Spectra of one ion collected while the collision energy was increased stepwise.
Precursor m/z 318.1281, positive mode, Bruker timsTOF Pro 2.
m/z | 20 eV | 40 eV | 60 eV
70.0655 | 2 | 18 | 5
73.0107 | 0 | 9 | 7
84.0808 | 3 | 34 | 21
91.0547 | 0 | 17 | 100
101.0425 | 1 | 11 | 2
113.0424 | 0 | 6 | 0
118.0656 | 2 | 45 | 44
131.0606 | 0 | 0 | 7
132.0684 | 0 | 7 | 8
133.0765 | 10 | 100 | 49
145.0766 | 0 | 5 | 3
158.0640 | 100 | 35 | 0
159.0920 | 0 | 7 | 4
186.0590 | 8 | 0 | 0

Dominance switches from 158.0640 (C7H12NOS+) to 91.0547 (C7H7+) across the collision energy range.
1. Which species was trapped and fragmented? [M+H]+
2. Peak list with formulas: 158.0640 C7H12NOS+, 133.0765 C8H9N2+, 91.0547 C7H7+, 84.0808 C5H10N+, 70.0655 C4H8N+
3. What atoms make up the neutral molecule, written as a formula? C16H19N3O2S
4. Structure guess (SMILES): C(=C)CNC(=O)C(C)SCc1nc(-c2ccc(C)cc2)no1
5. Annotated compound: 2-({[3-(4-methylphenyl)-1,2,4-oxadiazol-5-yl]methyl}sulfanyl)-N-(prop-2-en-1-yl)propanamide
